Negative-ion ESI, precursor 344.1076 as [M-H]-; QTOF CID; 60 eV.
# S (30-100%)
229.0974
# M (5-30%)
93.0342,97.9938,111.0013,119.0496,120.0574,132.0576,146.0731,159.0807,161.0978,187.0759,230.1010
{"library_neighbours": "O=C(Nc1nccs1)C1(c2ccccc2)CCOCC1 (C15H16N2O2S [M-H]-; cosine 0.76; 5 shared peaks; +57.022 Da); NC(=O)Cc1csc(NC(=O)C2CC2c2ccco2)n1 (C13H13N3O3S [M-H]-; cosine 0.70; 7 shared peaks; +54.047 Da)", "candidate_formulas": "C17H19N3O3S (+0.5 ppm), C14H20FN3O4S (-2.8 ppm), C14H21Cl2N5O (+7.4 ppm), C14H23N3O3S2 (-9.3 ppm); 70 CHNOPSFCl formulas within 10 ppm", "formula": "C17H19N3O3S", "smiles": "CC1CC1c1ccc(C2CC2C(=O)Nc2nc(CC(N)=O)cs2)o1", "name": "N-[4-(carbamoylmethyl)-1,3-thiazol-2-yl]-2-[5-(2-methylcyclopropyl)furan-2-yl]cyclopropane-1-carboxamide"}
